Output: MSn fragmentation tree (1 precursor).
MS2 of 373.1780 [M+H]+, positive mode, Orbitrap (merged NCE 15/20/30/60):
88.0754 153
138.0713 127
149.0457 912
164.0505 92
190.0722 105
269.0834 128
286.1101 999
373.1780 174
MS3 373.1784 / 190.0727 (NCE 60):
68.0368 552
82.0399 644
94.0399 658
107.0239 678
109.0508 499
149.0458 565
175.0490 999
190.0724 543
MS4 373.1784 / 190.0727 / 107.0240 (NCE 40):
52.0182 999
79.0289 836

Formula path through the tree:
C18H22FN6O2+, minus C10H14FNO gives C8H8N5O+
1. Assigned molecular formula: C18H21FN6O2
2. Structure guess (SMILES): Cn1ncc2c(=O)[nH]c(NCC(c3ccc(F)cc3)N3CCOCC3)nc21
